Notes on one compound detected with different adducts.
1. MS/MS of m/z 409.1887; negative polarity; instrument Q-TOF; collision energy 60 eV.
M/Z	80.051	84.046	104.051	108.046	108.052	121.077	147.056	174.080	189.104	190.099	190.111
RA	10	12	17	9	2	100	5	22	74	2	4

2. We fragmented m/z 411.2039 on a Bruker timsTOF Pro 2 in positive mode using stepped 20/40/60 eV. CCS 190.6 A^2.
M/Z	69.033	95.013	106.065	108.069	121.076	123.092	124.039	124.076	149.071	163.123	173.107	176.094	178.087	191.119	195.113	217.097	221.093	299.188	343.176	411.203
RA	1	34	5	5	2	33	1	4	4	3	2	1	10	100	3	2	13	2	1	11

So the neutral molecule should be 410.1960 from 409.1887 as [M-H]-; 410.1966 from 411.2039 as [M+H]+.
Chemical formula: C22H26N4O4. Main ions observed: from the [M-H]- precursor, 189.104 C11H13N2O-; 174.080 C10H10N2O-; 121.077 C7H9N2-; 104.051 C7H6N-; 84.046 C4H6NO-. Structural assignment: Cc1ccc(NC(=O)C2CC2)cc1NC(=O)NC1CCN(C(=O)c2ccoc2)CC1.
